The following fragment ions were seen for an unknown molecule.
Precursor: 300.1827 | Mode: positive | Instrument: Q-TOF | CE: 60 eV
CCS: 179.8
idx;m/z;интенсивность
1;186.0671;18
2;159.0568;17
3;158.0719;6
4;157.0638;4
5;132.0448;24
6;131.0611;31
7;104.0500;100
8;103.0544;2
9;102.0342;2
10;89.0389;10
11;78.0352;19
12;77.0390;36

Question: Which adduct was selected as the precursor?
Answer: [M+H]+
Question: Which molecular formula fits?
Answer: C16H21N5O
Question: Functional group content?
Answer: amide; secondary amine; benzene ring; piperidine
Question: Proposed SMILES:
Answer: CNC1CCN(C(=O)c2ccc(-n3cncn3)c(C)c2)CC1
